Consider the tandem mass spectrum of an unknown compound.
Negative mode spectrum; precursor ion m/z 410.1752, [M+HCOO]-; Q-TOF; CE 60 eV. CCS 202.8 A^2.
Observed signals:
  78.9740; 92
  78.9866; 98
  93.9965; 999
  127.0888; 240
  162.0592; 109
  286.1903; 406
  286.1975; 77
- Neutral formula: C18H27N3O3S
- Connectivity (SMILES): CS(=O)(=O)N1CCC(C(=O)NCC2CCN(c3ccccc3)C2)CC1
